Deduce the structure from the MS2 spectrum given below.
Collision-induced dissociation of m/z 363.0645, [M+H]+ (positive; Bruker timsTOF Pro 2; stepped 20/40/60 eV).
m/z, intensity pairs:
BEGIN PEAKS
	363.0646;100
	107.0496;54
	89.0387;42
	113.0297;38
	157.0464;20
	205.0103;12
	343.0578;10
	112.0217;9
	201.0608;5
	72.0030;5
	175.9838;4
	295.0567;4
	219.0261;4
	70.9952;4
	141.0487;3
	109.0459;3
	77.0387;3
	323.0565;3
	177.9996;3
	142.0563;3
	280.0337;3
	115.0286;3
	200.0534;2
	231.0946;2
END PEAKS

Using [M+H]+, the arithmetic 363.0645 - 1.0073 gives 362.0572 Da for M.
10 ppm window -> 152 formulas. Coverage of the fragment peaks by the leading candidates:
C12H10F4N6OS -0.2 ppm, 100%
C14H16F2N2O3S2 +0.5 ppm, 100%
C10H12F5N4O3P +1.4 ppm, 97%
Tied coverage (C14H16F2N2O3S2 / C12H10F4N6OS). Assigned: C14H16F2N2O3S2 | +0.5 ppm | RDBE 7
Reading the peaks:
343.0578 C14H16FN2O3S2+, loss of hydrogen fluoride (FH)
295.0567 C13H15N2O2S2+, loss of CH2F2O
219.0261 C7H11N2O2S2+, loss of C7H6F2O
205.0103 C6H9N2O2S2+, loss of C8H8F2O
175.9838 C5H6NO2S2+, loss of C9H11F2NO
113.0297 C5H7NS+, loss of C9H10F2NO3S
112.0217 C5H6NS+, loss of C9H11F2NO3S
107.0496 C7H7O+, loss of C7H10F2N2O2S2; hydroxybenzyl
89.0387 C7H5+, loss of C7H12F2N2O3S2
The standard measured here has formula C14H16F2N2O3S2 and structure Cc1nc(C)c(S(=O)(=O)N(C)Cc2ccc(OC(F)F)cc2)s1.
